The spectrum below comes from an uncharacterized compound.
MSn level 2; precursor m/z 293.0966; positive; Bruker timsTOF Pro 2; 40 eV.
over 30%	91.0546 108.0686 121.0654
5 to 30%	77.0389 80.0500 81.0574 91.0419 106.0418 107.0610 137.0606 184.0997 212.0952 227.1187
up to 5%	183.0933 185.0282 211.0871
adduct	[M+H]+
formula	C14H16N2O3S
smiles	COc1ccc(S(=O)(=O)Nc2ncccc2C)c(C)c1
